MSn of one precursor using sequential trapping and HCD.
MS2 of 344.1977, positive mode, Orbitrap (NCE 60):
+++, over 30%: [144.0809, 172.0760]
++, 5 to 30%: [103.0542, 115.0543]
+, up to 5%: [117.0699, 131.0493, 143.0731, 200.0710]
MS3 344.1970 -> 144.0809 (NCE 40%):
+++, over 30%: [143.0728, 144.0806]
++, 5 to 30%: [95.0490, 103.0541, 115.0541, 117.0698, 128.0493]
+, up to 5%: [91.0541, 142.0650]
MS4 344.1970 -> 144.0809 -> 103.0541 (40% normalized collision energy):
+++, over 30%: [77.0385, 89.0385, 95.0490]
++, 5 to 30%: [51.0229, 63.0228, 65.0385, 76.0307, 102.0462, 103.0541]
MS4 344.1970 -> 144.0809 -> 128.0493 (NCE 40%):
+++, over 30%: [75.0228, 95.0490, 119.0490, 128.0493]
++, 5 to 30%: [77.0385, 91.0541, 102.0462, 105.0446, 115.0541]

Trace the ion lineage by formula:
C19H26N3O3+ -(C9H16N2O3)-> C10H10N+ -(C2H3N)-> C8H7+
C19H26N3O3+ -(C9H16N2O3)-> C10H10N+ -(CH4)-> C9H6N+
Which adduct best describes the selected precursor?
[M+H]+
Elemental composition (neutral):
C19H25N3O3
Structure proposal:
Cc1c(C(=O)N2CCN(CC(C)O)CC2)c2ccccc2n(C)c1=O
